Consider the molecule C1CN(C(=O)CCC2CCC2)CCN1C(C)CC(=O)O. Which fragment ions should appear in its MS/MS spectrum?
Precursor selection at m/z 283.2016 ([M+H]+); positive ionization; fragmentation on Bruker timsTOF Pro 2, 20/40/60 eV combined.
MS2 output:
strong (>30%): 283.2021 [C15H27N2O3+] 113.1079 [C6H13N2+] 223.1811 [C13H23N2O+] 173.1289 [C8H17N2O2+]
medium (5-30%): 240.1593 [C13H22NO3+] 180.1385 [C11H18NO+] 84.0807 [C5H10N+] 87.0918 [C4H11N2+] 70.0654 [C4H8N+]
weak (<5%): 84.0682 [C4H8N2+] 93.0705 [C7H9+] 154.1224 [C9H16NO+] 111.0811 [C7H11O+] 77.0388 [C6H5+] 91.0546 [C7H7+] 152.1073 [C9H14NO+]
